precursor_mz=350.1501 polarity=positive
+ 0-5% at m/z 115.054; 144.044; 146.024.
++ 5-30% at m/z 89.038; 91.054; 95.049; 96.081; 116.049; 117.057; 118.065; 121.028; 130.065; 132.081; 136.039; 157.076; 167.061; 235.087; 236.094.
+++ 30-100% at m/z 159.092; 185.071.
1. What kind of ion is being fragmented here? [M+H]+
2. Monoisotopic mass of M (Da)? 349.1426
3. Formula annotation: C20H19N3O3
4. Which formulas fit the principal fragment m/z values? 185.071 C11H9N2O+; 159.092 C10H11N2+; 118.065 C8H8N+
5. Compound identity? ETHYL 3-(3-METHYL-1-PHENYL-1H-PYRAZOLE-5-AMIDO)BENZOATE
6. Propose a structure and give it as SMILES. CCOC(=O)c1cccc(NC(=O)c2cc(C)nn2-c2ccccc2)c1
7. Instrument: Orbitrap ID-X
8. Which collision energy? 60% (normalized)
